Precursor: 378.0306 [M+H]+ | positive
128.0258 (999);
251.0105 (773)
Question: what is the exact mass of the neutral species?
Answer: 377.0220
Question: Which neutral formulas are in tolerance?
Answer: C14H14ClF2N3OS2 (-0.4 ppm), C16H18Cl2FNS2 (-2.3 ppm), C17H13ClNO5P (+3.5 ppm), C12H19ClF2NO2PS2 (-4.8 ppm); 85 CHNOPSFCl formulas within 5 ppm
Question: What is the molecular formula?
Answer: C17H13ClNO5P
Question: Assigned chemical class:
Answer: Benzenoids > Naphthalenes > Naphthalenecarboxylic acids and derivatives
Question: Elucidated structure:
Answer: O=C(Nc1ccc(Cl)cc1)c1cc2ccccc2cc1OP(=O)(O)O
Question: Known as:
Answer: Naphthol AS-E phosphate
Question: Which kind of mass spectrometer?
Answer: Orbitrap ID-X
Question: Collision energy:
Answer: 15% (normalized)
